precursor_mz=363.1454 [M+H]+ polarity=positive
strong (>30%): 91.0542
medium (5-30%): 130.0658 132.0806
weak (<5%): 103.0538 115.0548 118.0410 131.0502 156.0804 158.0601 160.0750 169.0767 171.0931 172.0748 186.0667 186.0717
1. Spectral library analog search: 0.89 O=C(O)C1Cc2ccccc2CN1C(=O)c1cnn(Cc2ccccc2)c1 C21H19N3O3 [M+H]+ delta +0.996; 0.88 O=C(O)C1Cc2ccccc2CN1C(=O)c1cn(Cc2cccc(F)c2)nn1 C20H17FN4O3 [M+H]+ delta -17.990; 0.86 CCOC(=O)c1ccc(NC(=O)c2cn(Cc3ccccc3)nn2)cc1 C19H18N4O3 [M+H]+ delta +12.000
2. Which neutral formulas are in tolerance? C20H18N4O3 (+0.6 ppm), C15H26F4OS2 (+5.5 ppm), C18H25F3S2 (+8.7 ppm); 94 CHNOPSFCl formulas within 10 ppm
3. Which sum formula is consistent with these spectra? C20H18N4O3
4. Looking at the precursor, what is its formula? C20H19N4O3+
5. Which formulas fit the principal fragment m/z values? 132.0806 C9H10N+, 130.0658 C9H8N+, 91.0542 C7H7+
6. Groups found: carboxylic acid; amide; benzene ring
7. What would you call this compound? 2-(1-benzyl-1H-1,2,3-triazole-4-carbonyl)-1,2,3,4-tetrahydroisoquinoline-3-carboxylic acid
8. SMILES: O=C(O)C1Cc2ccccc2CN1C(=O)c1cn(Cc2ccccc2)nn1
9. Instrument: Bruker timsTOF Pro 2
10. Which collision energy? 40 eV
11. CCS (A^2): 186.9
